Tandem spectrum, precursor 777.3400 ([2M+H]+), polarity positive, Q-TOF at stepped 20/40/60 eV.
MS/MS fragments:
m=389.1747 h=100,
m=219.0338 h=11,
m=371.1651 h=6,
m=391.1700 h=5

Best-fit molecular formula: C20H25ClN4O2.
